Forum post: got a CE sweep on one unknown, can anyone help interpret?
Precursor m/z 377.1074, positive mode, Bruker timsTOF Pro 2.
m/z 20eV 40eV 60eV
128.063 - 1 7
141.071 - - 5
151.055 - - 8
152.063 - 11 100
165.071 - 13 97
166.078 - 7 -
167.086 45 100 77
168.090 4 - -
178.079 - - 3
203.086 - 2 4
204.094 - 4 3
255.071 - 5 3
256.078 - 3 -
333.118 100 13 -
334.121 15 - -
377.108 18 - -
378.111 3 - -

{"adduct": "[M+H]+", "fragments": "333.118 C19H17N4S+; 167.086 C13H11+; 165.071 C13H9+", "formula": "C20H16N4O2S", "smiles": "Cc1nc(-c2nnc[nH]2)sc1C(=O)OC(c1ccccc1)c1ccccc1", "name": "diphenylmethyl 4-methyl-2-(4H-1,2,4-triazol-3-yl)-1,3-thiazole-5-carboxylate"}
